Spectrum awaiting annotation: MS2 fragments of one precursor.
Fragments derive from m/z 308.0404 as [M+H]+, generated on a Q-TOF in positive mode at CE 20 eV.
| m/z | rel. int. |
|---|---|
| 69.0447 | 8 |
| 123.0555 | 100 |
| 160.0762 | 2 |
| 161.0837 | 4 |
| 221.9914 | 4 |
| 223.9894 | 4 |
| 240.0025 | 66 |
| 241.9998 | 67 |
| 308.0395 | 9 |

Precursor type [M+H]+; M(neutral) = 308.0404 - 1.0073 = 307.0331 Da.
The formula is C13H14BrN3O (+3.6 ppm, RDBE 8).
Interpretation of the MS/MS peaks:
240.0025 C10H11BrNO+, loss of C3H4N2
221.9914 C10H9BrN+, loss of C3H6N2O
161.0837 C10H11NO+, loss of C3H4BrN2
123.0555 C6H7N2O+, loss of C7H8BrN
69.0447 C3H5N2+, loss of C10H10BrNO
Fragment-to-structure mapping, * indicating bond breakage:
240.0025 *CCC(=O)Nc1ccc(Br)c(C)c1
161.0837 *CCC(=O)Nc1ccc(*)c(C)c1
123.0555 *C(=O)CCn1cccn1
69.0447 *n1cccn1
With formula C13H14BrN3O, the structure that explains the spectrum is Cc1cc(NC(=O)CCn2cccn2)ccc1Br.
Remember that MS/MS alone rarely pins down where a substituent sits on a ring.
